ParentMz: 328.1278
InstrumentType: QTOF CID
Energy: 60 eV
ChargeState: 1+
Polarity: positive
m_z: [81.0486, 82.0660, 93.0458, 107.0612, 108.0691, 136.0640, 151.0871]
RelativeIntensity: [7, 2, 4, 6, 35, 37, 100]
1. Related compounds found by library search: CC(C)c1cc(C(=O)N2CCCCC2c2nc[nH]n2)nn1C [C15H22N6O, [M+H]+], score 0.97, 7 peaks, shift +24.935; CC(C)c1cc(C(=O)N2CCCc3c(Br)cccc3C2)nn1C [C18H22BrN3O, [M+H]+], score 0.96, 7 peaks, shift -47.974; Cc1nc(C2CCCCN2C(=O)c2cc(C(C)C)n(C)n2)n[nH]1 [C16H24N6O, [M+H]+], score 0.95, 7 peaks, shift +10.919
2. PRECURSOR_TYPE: [M+H]+
3. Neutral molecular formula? C15H16F3N3O2
4. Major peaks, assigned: 151.0871 C8H11N2O+
5. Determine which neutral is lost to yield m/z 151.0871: C7H6F3NO
6. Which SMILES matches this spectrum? c1(OC(F)F)ccc(F)cc1NC(=O)c1cc(C(C)C)n(C)n1
